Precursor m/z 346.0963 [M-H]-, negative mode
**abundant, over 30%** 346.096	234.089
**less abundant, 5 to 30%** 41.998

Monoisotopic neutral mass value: 347.1037
Elemental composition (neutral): C17H18ClN3O3
Parent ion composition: C17H17ClN3O3-
Substructure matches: lactam, urea, benzene ring, aryl chloride
Top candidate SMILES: O=C1NC2=C(C(=O)N(CC3CCCO3)C2)C(c2ccccc2Cl)N1
Which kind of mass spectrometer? Orbitrap ID-X
Which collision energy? 20% (normalized)
